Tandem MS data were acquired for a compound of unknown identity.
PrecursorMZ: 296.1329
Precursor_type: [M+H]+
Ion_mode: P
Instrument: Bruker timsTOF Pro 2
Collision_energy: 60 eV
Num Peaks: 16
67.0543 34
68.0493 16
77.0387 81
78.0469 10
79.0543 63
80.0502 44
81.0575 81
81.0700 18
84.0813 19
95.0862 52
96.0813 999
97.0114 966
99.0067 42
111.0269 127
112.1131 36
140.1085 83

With [M+H]+ as the ion type, we get M = 296.1329 - 1.0073 = 295.1256.
Elemental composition C15H21NO3S (+4.8 ppm, RDBE 6), picked from 21 formulas within 10 ppm.
Product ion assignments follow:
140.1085 C8H14NO+, loss of C7H8O2S
111.0269 C6H7S+, loss of C9H15NO3
97.0114 C5H5S+, loss of C10H17NO3
96.0813 C6H10N+, loss of C9H12O3S
77.0387 C6H5+, loss of C9H17NO3S
Putative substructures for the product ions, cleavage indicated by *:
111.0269 *CCc1ccsc1
97.0114 *Cc1ccsc1
96.0813 *CC1CCCN(*)C1
The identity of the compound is O=C(O)CCC1CCCN(C(=O)CCc2ccsc2)C1, formula C15H21NO3S.
